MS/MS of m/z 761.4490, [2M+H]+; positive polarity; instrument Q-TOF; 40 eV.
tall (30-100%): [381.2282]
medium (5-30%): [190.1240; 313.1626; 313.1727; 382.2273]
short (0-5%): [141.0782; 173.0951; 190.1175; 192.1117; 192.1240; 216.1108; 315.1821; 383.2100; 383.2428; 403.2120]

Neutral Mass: 380.2212
Formula: C22H28N4O2
Precursor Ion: C44H57N8O4+
Smiles: COc1ccc2c(c1)C1(CC1)CN(C(=O)Nc1cc(C)n(C(C)C3CC3)n1)C2
